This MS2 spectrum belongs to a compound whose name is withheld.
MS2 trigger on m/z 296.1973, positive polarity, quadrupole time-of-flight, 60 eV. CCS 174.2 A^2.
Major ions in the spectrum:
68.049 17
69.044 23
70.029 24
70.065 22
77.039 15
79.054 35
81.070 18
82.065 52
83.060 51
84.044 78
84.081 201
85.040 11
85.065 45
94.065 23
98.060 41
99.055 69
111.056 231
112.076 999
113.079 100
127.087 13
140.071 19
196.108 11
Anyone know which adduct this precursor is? [M+H]+. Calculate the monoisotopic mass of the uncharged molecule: 295.1896. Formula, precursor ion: C15H26N3O3+. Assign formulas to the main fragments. 112.076 C6H10NO+; 111.056 C5H7N2O+; 84.081 C5H10N+. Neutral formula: C15H25N3O3. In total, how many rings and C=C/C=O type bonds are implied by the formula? 5. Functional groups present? methoxy, tertiary amine, morpholine. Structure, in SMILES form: COC1(CCN2CC(C)OC(c3nnc(C)o3)C2)CCC1.
